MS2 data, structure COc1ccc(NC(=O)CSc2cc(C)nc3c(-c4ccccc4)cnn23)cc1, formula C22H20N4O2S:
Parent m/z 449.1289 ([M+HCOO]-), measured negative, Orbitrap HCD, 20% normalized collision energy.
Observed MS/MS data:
329.1401	100
254.0749	94
403.1228	33
240.0593	32
224.0823	3
194.0273	3
